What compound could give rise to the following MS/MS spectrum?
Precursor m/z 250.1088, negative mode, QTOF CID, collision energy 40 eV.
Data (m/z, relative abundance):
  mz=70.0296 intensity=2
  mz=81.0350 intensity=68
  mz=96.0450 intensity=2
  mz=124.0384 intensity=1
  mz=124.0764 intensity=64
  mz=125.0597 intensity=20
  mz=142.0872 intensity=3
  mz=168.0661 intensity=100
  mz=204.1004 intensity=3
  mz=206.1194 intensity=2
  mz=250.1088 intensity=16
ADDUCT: [M-H]-
NEUTRAL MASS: 251.1158
PRECURSOR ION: C13H16NO4-
FRAGMENTS: 168.0661 C8H10NO3-; 124.0764 C7H10NO-; 81.0350 C5H5O-
FORMULA: C13H17NO4
RDBE: 6
GROUPS: carboxylic acid; amide; furan
SMILES: Cc1ccoc1C(=O)NC1CCC(C(=O)O)CC1
